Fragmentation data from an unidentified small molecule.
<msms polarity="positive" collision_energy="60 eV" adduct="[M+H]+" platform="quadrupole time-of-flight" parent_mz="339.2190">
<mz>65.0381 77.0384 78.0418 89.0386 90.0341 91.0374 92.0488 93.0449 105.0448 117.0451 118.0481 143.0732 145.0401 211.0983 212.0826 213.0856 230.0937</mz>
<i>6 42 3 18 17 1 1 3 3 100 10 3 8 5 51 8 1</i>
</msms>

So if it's [M+H]+, the molecule itself is 339.2190 - 1.0073 = 338.2117 Da.
Considering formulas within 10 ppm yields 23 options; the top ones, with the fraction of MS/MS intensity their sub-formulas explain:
C17H27FN4O2 -0.2 ppm, 66%
C18H31N2O2P -1.7 ppm, 51%
C20H26N4O +3.1 ppm, 74%
C17H30N4OS -6.8 ppm, 51%
C13H23FN10 +7.7 ppm, 66%
With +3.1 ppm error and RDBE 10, C20H26N4O fits the fragments better than the alternatives.
Reading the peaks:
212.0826 C12H10N3O+, loss of C8H17N
211.0983 C12H11N4+, loss of C8H16O
90.0341 C6H4N+, loss of C14H23N3O
77.0384 C6H5+, loss of C14H22N4O; phenyl
65.0381 C5H5+, loss of C15H22N4O
Substructures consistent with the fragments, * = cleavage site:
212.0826 *C(=O)c1nc(C2CC2)n(-c2ccccc2)n1
77.0384 *c1ccccc1
Hence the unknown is CC1CC1CN(C(=O)c1nc(C2CC2)n(-c2ccccc2)n1)C(C)C, corresponding to C20H26N4O.
